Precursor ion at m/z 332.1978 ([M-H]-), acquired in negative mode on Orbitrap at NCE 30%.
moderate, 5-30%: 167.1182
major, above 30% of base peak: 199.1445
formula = C18H27N3O3
smiles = COCC(C)NC(=O)C1CCCN(C(=O)Nc2cccc(C)c2)C1
